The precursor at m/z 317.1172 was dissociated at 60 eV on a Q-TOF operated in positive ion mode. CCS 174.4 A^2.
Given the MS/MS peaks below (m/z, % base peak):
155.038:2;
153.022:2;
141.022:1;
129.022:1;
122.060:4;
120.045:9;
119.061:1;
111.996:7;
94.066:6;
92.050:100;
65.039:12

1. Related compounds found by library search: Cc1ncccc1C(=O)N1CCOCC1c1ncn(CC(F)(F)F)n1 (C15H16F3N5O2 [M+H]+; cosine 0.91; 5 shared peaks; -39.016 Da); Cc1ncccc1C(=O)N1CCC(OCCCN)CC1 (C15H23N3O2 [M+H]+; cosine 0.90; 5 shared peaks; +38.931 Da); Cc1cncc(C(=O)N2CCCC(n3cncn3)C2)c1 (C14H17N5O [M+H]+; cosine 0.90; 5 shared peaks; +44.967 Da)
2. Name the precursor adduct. [M+H]+
3. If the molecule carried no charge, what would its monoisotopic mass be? 316.1091
4. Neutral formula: C16H17ClN4O
5. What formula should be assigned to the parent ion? C16H18ClN4O+
6. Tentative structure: c1ncc(C)cc1C(=O)N1CCN(c2ccc(Cl)cn2)CC1
